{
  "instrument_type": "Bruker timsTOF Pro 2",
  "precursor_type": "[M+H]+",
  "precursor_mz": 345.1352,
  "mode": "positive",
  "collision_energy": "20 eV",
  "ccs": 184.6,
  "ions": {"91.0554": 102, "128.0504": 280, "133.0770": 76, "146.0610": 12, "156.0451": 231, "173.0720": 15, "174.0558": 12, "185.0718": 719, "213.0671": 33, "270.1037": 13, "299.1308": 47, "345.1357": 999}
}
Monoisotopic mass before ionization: 344.1273
Possible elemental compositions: C13H22F2O8 (-1.0 ppm), C20H16N4O2 (+1.7 ppm), C9H18F2N6O6 (+6.8 ppm), C16H22ClFN2O3 (-6.9 ppm); 74 CHNOPSFCl formulas within 10 ppm
Which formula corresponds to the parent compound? C20H16N4O2
Write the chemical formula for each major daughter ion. 185.0718 C11H9N2O+; 156.0451 C10H6NO+; 133.0770 C8H9N2+; 128.0504 C9H6N+; 91.0554 C7H7+
Anyone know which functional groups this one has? amide; benzene ring; pyridine
Putative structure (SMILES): O=C(NCc1nc(Cc2ccccc2)no1)c1ccc2ccccc2n1
